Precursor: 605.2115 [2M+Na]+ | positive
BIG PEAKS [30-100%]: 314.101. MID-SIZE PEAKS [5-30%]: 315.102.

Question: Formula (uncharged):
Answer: C15H17NO5
Question: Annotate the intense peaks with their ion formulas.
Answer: 314.101 C15H17NNaO5+
Question: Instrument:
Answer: Bruker timsTOF Pro 2
Question: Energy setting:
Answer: 20 eV
Question: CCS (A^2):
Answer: 220.3
